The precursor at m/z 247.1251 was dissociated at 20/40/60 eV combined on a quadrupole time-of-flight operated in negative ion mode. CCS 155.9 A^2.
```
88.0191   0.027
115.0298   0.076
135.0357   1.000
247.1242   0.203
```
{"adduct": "[M-H]-", "formula": "C14H17FN2O", "smiles": "N#Cc1c(F)cccc1NC1(CCO)CCCC1"}
